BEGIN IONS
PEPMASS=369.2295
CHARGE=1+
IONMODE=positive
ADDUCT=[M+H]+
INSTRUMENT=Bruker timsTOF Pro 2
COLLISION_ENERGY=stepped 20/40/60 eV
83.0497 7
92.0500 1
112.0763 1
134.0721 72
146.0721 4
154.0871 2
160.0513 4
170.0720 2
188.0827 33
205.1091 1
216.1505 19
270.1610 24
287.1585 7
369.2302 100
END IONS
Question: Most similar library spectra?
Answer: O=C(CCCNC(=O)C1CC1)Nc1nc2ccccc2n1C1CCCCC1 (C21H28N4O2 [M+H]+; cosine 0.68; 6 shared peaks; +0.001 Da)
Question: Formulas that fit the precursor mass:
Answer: C21H28N4O2 (+2.7 ppm), C17H33FO7 (+3.2 ppm), C16H29ClN8 (+5.0 ppm), C18H29F5N2 (-7.8 ppm); 38 CHNOPSFCl formulas within 10 ppm
Question: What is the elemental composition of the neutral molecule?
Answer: C21H28N4O2
Question: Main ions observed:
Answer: 270.1610 C16H20N3O+; 188.0827 C10H10N3O+; 134.0721 C7H8N3+
Question: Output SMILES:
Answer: CC1CC1C(=O)NCCC(=O)Nc1nc2ccccc2n1C1CCCCC1
